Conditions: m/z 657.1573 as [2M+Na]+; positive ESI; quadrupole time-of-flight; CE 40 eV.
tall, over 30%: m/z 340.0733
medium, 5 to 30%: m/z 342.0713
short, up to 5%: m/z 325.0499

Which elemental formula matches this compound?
C15H15N3O3S
